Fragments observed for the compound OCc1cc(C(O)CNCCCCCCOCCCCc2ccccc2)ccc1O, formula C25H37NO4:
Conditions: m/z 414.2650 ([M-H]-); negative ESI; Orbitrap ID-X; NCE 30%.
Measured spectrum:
moderate: [163.063 [C9H9NO2-]	366.243 [C24H32NO2-]	378.242 [C25H32NO2-]	414.263 [C25H36NO4-]]
major: [394.237	396.253 [C25H34NO3-]]
